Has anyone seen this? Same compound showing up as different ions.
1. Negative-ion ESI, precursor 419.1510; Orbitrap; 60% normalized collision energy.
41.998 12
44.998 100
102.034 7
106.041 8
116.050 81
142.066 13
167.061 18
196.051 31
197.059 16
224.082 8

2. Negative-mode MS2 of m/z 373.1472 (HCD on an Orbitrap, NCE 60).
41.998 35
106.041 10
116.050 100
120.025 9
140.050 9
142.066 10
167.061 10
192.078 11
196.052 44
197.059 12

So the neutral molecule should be 374.1528 from 419.1510 as [M+HCOO]-, 374.1545 from 373.1472 as [M-H]-.
Which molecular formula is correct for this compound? C22H19FN4O
Product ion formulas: from the [M-H]- precursor, 197.059 C11H7N3O-; 196.052 C11H6N3O-; 116.050 C8H6N-; 106.041 C5H4N3-; 41.998 CNO-
Suggested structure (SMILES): N(C(=O)C1CC1c1ccc(C#N)cc1)C(c1ccccc1F)c1nccn1C
